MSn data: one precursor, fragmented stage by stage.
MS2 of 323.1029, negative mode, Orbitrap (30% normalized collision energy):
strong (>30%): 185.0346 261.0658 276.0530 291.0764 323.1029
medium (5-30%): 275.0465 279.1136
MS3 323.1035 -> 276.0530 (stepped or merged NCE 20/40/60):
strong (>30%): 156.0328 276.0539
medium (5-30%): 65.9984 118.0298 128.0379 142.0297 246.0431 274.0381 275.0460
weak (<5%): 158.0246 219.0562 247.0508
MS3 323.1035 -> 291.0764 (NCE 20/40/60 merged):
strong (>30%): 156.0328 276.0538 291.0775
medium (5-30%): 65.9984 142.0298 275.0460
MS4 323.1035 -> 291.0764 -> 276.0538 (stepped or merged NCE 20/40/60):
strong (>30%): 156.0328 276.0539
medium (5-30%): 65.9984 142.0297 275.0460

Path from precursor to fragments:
C18H15N2O4- -(C2H7O)-> C16H8N2O3-
C18H15N2O4- -(CH4O)-> C17H11N2O3- -(CH3)-> C16H8N2O3-
Q: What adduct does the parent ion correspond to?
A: [M-H]-
Q: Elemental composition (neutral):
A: C18H16N2O4
Q: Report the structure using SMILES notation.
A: COC(=O)c1ncn(-c2ccc(OC)cc2)c1-c1ccccc1O
